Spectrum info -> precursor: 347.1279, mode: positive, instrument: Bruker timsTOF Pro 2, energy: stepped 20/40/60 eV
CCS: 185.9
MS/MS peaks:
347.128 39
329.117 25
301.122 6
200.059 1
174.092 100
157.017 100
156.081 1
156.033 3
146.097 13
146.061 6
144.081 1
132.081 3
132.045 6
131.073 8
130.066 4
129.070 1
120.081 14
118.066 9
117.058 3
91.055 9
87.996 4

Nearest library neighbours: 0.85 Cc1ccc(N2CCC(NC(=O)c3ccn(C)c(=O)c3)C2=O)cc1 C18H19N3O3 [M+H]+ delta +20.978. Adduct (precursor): [M+H]+. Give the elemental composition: C17H19ClN4O2. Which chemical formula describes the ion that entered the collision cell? C17H20ClN4O2+. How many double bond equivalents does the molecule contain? 10. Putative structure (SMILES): Cc1ccc(N2CCC(NC(=O)c3nn(C)c(C)c3Cl)C2=O)cc1.
